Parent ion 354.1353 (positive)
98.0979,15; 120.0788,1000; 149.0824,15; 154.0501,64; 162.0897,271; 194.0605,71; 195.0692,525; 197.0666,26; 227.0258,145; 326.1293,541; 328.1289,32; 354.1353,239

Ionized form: [M+Na]+
If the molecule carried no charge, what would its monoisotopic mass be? 331.1467
What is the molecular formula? C16H21N5OS
Calculated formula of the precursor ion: C16H21N5NaOS+
Peak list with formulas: 162.0897 C8H13NNaO+; 120.0788 C6H11NNa+
SMILES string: Cc1cccc(-n2nnnc2SCC(=O)N2CCC(C)CC2)c1
Record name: 2-{[1-(3-methylphenyl)-1H-1,2,3,4-tetrazol-5-yl]sulfanyl}-1-(4-methylpiperidin-1-yl)ethan-1-one
Instrument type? Bruker timsTOF Pro 2
Energy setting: stepped 20/40/60 eV
CCS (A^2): 190.2
